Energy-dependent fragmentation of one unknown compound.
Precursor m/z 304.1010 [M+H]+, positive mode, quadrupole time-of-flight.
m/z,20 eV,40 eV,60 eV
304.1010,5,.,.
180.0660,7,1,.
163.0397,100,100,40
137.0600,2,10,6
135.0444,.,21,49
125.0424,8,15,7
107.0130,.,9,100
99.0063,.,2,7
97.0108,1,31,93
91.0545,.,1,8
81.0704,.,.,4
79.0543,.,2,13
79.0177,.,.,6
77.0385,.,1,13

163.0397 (C9H7O3+) rules the low-energy spectrum, and 107.0130 (C6H3O2+) rules the high-energy one.
fragments	163.0397 C9H7O3+, 135.0444 C8H7O2+, 125.0424 C7H9S+, 107.0130 C6H3O2+, 97.0108 C5H5S+, 79.0543 C6H7+, 77.0385 C6H5+
formula	C16H17NO3S
smiles	CC(Cc1ccsc1)NC(=O)c1ccc2c(c1)OCCO2
